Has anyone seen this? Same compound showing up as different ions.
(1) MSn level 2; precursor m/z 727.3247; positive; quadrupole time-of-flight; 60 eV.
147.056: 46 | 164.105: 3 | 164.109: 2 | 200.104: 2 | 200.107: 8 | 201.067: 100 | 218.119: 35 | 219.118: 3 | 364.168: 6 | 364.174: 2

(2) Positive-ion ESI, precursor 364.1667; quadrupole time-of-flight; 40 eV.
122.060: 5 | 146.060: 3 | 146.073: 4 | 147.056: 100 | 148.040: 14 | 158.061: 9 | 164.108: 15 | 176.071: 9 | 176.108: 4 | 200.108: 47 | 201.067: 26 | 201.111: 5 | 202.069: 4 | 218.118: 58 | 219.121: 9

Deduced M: 363.1587 from 727.3247 as [2M+H]+; 363.1594 from 364.1667 as [M+H]+.
What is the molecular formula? C21H21N3O3. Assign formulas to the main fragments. from the [2M+H]+ precursor, 218.119 C13H16NO2+, 201.067 C11H9N2O2+, 200.107 C13H14NO+, 147.056 C8H7N2O+. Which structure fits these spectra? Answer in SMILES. CC1(C)Cc2cccc(NC(=O)CCn3cnc4ccccc4c3=O)c2O1.
